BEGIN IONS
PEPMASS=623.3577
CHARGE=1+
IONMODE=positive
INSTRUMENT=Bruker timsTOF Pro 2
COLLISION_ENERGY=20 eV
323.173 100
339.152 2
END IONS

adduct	[2M+Na]+
formula	C18H24N2O2
precursor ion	C36H48N4NaO4+
fragments	323.173 C18H24N2NaO2+
